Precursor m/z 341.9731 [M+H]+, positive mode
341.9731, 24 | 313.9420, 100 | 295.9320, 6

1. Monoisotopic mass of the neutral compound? 340.9661
2. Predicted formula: C11H8IN3O2
3. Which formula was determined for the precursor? C11H9IN3O2+
4. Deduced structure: CCOC(=O)c1nc2c(C#N)cccn2c1I
5. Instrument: Orbitrap ID-X
6. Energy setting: NCE 20
